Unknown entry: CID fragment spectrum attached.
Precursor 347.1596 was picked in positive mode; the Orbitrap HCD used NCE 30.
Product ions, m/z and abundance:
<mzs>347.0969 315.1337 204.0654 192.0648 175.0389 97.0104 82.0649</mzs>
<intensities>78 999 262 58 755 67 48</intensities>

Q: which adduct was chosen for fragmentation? [M+H]+. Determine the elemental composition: C18H22N2O5. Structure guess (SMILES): COC(=O)N1CCC(CNC(=O)c2cc3cccc(OC)c3o2)CC1.
